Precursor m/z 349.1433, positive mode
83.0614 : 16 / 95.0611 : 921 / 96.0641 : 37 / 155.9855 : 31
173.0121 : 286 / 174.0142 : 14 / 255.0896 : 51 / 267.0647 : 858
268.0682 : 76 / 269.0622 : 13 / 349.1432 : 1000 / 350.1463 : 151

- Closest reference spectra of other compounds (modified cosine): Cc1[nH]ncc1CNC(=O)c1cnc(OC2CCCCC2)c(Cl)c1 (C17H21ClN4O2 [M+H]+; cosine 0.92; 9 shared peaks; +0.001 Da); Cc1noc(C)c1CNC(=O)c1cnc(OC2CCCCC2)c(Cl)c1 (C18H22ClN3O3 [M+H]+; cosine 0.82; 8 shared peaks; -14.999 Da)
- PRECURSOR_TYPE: [M+H]+
- Monoisotopic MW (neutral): 348.1353
- Based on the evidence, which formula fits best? C17H21ClN4O2
- Annotated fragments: 267.0647 C11H12ClN4O2+; 255.0896 C12H16ClN2O2+; 173.0121 C6H6ClN2O2+; 155.9855 C6H3ClNO2+; 95.0611 C5H7N2+
- Rings/DBs: 9
- Compound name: 5-chloro-6-(cyclohexyloxy)-N-[(5-methyl-1H-imidazol-4-yl)methyl]pyridine-3-carboxamide
- Structure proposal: Cc1[nH]cnc1CNC(=O)c1cnc(OC2CCCCC2)c(Cl)c1
- Which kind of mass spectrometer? Bruker timsTOF Pro 2
- CE: 20 eV
- CCS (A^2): 197.7
